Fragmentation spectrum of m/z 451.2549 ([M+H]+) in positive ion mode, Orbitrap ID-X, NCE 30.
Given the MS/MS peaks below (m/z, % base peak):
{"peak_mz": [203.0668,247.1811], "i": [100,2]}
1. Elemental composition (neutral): C28H32F2N2O
2. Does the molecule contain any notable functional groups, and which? tertiary amine, benzene ring, piperazine, aryl fluoride
3. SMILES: Fc1ccc(C(OCCN2CCN(CCCc3ccccc3)CC2)c2ccc(F)cc2)cc1
4. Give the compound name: Vanoxerine
